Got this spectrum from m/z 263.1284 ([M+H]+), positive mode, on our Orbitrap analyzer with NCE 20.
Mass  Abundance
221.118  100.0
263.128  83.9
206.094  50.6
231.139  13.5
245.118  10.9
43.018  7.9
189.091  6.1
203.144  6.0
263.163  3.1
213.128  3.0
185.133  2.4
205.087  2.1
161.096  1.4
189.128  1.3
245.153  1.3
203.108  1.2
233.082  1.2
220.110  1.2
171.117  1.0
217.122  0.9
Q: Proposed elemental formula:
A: C15H18O4
Q: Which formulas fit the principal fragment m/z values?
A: 245.118 C15H17O3+, 231.139 C15H19O2+, 221.118 C13H17O3+, 206.094 C12H14O3+, 203.144 C14H19O+, 189.091 C12H13O2+, 43.018 C2H3O+
Q: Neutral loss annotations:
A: H2O (water) to 245.118
Q: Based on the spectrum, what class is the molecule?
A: 1-benzopyrans
Q: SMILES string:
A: CC(=O)c1cc(OC)c2c(c1OC)C=CC(C)(C)O2
Q: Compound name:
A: Ethanone, 1-(5,8-dimethoxy-2,2-dimethyl-2H-1-benzopyran-6-yl)-
